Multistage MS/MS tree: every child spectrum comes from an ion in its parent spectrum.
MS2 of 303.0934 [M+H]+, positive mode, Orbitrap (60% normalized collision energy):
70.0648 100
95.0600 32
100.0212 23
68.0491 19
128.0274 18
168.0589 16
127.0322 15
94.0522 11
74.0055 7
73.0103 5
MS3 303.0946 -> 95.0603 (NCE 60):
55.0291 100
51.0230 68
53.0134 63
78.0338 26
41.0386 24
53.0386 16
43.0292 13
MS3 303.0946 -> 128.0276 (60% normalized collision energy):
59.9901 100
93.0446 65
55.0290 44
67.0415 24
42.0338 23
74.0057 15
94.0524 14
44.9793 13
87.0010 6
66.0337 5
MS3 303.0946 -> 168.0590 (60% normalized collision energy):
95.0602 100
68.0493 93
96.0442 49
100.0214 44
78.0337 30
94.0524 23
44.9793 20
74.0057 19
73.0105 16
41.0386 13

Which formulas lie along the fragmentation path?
C11H19N4O2S2+ -(C6H12N2O2S2)-> C5H7N2+
C11H19N4O2S2+ -(C7H13NO2S)-> C4H6N3S+
C11H19N4O2S2+ -(C4H9NO2S)-> C7H10N3S+
FORMULA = C11H18N4O2S2
SMILES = Cc1nsc(N2CCC(N(C)S(=O)(=O)C3CC3)C2)n1
